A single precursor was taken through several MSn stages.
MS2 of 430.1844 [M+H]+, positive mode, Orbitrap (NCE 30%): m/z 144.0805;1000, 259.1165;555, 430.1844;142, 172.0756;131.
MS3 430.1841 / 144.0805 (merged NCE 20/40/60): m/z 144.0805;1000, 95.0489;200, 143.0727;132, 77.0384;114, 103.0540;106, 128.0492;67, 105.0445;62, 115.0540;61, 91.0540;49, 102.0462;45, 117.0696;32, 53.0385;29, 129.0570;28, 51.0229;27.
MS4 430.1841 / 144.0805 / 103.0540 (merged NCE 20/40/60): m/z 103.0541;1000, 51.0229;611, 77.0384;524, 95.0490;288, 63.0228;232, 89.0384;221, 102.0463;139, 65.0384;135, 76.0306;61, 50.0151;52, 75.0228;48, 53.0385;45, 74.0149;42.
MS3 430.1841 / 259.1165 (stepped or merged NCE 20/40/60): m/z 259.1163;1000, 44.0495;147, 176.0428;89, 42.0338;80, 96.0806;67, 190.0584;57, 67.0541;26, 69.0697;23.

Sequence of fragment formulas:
C22H23F3N5O+, minus C12H13F3N4O gives C10H10N+, minus C2H3N gives C8H7+
C22H23F3N5O+, minus C11H9NO gives C11H14F3N4+
formula	C22H22F3N5O
smiles	c1cc(C(F)(F)F)nc(N2CC3CN(C(=O)Cc4cn(C)c5ccccc45)CC3C2)n1
